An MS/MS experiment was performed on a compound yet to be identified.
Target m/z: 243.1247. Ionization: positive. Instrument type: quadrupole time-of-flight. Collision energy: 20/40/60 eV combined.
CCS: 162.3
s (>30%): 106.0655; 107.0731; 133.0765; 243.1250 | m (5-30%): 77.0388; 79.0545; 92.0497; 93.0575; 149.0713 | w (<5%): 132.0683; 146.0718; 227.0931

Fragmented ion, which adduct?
[M+H]+
Predicted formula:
C13H14N4O
Suggested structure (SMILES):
c1cc(Cc2noc(C(C)(C)C#N)n2)cnc1C
